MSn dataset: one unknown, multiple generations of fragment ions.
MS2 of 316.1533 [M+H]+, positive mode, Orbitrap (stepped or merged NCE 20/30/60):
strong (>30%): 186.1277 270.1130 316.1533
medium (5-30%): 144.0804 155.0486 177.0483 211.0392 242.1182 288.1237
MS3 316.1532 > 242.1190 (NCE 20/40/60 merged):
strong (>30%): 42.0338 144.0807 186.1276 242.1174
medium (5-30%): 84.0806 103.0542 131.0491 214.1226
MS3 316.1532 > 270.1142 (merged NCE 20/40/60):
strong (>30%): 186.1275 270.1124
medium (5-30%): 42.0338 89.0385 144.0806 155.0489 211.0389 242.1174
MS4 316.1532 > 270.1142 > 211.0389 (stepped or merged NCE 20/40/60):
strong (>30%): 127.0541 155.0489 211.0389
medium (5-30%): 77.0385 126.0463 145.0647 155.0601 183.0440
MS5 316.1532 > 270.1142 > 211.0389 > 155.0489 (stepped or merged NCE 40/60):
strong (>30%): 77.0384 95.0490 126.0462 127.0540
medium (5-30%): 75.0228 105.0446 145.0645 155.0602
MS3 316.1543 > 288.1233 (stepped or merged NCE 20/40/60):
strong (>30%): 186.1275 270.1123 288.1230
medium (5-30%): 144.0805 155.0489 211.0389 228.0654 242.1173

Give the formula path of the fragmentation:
C18H22NO4+ -(C3H6O2)-> C15H16NO2+
C18H22NO4+ -(C2H6O)-> C16H16NO3+ -(C3H9N)-> C13H7O3+ -(C2O2)-> C11H7O+
C18H22NO4+ -(C2H4)-> C16H18NO4+
Question: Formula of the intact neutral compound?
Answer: C18H21NO4
Question: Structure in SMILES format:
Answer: CCCn1c(C)c(C(=O)OCC)c(O)c(-c2ccccc2)c1=O
